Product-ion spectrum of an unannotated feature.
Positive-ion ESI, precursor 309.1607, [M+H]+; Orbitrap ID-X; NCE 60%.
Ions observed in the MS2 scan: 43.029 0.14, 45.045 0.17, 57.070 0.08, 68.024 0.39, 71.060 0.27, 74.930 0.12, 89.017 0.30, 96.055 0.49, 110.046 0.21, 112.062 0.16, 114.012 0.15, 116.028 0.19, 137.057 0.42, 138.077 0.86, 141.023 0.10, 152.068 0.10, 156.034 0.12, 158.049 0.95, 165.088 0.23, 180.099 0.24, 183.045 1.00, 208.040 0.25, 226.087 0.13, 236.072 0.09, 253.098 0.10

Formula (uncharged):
C12H20N8S
What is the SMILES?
CCNc1nc(NC(C)(C)C)nc(-n2cnc(SC)n2)n1
Name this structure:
N2-TERT-BUTYL-N4-ETHYL-6-[3-(METHYLSULFANYL)-1H-1,2,4-TRIAZOL-1-YL]-1,3,5-TRIAZINE-2,4-DIAMINE
